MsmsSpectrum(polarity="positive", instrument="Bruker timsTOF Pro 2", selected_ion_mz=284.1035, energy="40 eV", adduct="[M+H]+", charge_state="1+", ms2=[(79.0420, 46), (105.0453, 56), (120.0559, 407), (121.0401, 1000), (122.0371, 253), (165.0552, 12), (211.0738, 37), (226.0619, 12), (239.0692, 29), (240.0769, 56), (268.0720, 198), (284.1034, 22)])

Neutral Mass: 283.0957
Candidate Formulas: C15H13N3O3 (+1.9 ppm), C7H14F5N3O3 (+2.4 ppm), C12H17ClF3NO (+4.1 ppm), C13H10FN7 (-6.9 ppm); 29 CHNOPSFCl formulas within 10 ppm
Formula: C15H13N3O3
Precursor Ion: C15H14N3O3+
Smiles: COc1ccc(-c2nc(-c3ccncc3)no2)cc1OC
